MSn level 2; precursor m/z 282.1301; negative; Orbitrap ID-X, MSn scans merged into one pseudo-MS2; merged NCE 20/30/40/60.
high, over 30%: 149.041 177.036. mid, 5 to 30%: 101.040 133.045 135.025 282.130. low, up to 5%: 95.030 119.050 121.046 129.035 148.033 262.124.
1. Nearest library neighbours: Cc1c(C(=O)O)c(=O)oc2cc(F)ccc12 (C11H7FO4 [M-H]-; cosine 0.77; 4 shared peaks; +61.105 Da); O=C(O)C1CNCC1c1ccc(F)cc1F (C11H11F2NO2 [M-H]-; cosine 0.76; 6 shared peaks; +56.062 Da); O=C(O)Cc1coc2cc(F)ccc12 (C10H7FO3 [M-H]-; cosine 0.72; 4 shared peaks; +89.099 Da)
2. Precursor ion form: [M-H]-
3. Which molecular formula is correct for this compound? C15H19F2NO2
4. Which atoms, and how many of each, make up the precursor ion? C15H18F2NO2-
5. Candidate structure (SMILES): C1C(C(=O)O)C(c2ccc(F)cc2F)CN1C(C)(C)C
